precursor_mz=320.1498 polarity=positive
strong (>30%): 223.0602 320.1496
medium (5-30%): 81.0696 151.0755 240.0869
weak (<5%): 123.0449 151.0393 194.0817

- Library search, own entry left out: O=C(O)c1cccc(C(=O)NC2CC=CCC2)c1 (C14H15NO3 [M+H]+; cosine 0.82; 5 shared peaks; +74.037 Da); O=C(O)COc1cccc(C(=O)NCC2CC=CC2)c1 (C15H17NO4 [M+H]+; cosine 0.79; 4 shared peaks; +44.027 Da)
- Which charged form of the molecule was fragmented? [M+H]+
- What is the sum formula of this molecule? C17H21NO5
- What's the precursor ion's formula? C17H22NO5+
- Peak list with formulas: 240.0869 C11H14NO5+, 223.0602 C11H11O5+, 194.0817 C10H12NO3+, 151.0755 C9H11O2+, 81.0696 C6H9+
- Determine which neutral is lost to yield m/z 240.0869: C6H8
- Groups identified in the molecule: carboxylic acid, amide, benzene ring
- Structure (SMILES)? CCOc1cc(C(=O)NC2CC=CCC2)ccc1OCC(=O)O
- MS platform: Bruker timsTOF Pro 2
- Collision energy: 20 eV
- CCS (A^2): 181.8
